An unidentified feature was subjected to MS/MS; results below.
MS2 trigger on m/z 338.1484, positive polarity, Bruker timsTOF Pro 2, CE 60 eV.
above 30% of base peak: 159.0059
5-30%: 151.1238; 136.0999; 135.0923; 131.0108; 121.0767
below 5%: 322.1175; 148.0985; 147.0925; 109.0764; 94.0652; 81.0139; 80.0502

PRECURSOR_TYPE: [M+H]+. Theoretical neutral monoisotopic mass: 337.1402. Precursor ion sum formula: C17H19F3N3O+. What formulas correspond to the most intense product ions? 159.0059 C7H2F3O+; 136.0999 C8H12N2+; 131.0108 C6H2F3+. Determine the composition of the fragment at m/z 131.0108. C6H2F3+. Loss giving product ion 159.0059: C10H17N3. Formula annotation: C17H18F3N3O. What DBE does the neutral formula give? 9. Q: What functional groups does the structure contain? amide; benzene ring; imidazole; aryl fluoride. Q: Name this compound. 1-methyl-2-(propan-2-yl)-5-(2,4,6-trifluorobenzoyl)-1H,4H,5H,6H,7H-imidazo[4,5-c]pyridine. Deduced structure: CC(C)c1nc2c(n1C)CCN(C(=O)c1c(F)cc(F)cc1F)C2.
